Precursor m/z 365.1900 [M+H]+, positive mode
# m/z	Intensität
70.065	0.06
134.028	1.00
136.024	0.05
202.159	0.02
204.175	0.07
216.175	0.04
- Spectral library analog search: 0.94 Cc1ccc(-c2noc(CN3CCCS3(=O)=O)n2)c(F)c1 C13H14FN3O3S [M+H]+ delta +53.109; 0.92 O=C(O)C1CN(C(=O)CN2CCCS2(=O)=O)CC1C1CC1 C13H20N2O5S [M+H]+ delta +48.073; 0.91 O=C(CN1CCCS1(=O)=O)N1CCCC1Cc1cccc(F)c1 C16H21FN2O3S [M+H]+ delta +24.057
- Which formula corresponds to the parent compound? C19H28N2O3S
- What's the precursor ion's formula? C19H29N2O3S+
- Annotation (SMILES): Cc1ccc(CCC2CCN(C(=O)CN3CCCS3(=O)=O)CC2)cc1
- MS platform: Bruker timsTOF Pro 2
- Collision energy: 40 eV
- Collision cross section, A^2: 195.0
